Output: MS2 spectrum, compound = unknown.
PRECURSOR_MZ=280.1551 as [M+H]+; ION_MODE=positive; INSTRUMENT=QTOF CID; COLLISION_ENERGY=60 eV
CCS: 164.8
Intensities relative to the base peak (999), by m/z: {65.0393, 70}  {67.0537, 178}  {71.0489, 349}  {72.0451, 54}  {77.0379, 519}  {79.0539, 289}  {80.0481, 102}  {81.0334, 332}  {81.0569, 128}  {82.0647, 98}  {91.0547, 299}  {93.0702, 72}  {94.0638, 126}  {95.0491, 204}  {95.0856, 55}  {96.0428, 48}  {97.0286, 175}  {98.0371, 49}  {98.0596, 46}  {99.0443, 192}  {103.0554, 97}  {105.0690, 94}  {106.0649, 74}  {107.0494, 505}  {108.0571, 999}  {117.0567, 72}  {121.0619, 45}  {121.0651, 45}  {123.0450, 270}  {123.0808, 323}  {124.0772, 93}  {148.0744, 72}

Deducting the [M+H]+ adduct from the precursor gives 280.1551 - 1.0073 = 279.1478 Da.
My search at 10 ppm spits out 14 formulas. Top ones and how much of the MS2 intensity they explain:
C16H17N5 -2.0 ppm, 67%
C15H21NO4 +2.7 ppm, 95%
C13H18FN5O -6.1 ppm, 88%
C8H18FN7O3 +8.3 ppm, 75%
C15H22ClN3 -8.6 ppm, 74%
Note: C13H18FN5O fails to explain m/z 123.0450, but C15H21NO4 accounts for it as C7H7O2+.
Consensus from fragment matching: C15H21NO4 (+2.7 ppm error, RDBE 6).
Proposed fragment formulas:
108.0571 C7H8O+, loss of C8H14NO3
107.0494 C7H7O+, loss of C8H15NO3
81.0334 C5H5O+, loss of C10H17NO3
77.0379 C6H5+, loss of C9H17NO4
71.0489 C4H7O+, loss of C11H15NO3
Fragments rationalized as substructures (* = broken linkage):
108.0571 *C(*)c1ccc(CC)o1
107.0494 *C(*)c1ccc(CC)o1
Annotated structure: rac-(1R,2R)-2-{[3-(5-ethylfuran-2-yl)morpholin-4-yl]methyl}cyclopropane-1-carboxylic acid (C15H21NO4), o1c(CC)ccc1C1COCCN1CC1CC1C(=O)O
